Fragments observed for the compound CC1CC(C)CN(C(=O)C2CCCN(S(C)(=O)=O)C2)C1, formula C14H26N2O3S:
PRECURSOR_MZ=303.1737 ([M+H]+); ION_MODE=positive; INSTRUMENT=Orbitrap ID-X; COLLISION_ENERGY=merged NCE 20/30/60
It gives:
55.054	0.09 (C4H7+)
56.049	0.03 (C3H6N+)
83.073	0.06 (C5H9N+)
84.081	0.56 (C5H10N+)
97.101	0.03 (C7H13+)
108.011	0.06 (C2H6NO2S+)
112.112	0.03 (C7H14N+)
114.128	0.94 (C7H16N+)
123.024	0.09
124.027	0.07
162.058	0.41 (C6H12NO2S+)
168.139	0.02 (C10H18NO+)
208.064	0.05
303.174	1.00 (C14H27N2O3S+)
